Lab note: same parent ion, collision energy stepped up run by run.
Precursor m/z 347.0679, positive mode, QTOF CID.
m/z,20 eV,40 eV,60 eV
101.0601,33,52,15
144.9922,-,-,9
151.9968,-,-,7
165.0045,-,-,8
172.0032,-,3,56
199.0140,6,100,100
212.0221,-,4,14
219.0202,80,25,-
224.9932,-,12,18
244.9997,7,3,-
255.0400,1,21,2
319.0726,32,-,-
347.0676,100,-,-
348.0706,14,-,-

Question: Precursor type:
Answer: [M+H]+
Question: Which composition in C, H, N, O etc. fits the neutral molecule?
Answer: C14H13F3N2O3S
Question: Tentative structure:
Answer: CC1OCCOC1C(=O)Nc1nc2c(C(F)(F)F)cccc2s1
Question: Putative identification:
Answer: rac-(2R,3R)-3-methyl-N-[4-(trifluoromethyl)-1,3-benzothiazol-2-yl]-1,4-dioxane-2-carboxamide
